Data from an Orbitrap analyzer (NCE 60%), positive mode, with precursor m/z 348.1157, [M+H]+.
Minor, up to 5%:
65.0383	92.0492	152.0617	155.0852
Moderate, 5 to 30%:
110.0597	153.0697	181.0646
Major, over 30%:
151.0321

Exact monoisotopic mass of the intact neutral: 347.1092
Give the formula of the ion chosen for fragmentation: C20H18N3OS+
Can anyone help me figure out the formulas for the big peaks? 181.0646 C13H9O+; 155.0852 C12H11+; 153.0697 C12H9+; 151.0321 C7H7N2S+
m/z 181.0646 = C13H9O+
Anyone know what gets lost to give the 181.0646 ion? C7H9N3S
Formula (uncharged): C20H17N3OS
Unsaturation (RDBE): 14
Which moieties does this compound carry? amide, benzene ring, pyridine
Give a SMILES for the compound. Cc1ccnc(NC(=S)NC(=O)c2ccc(-c3ccccc3)cc2)c1
Can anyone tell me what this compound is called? N-[(4-methylpyridin-2-yl)carbamothioyl]biphenyl-4-carboxamide
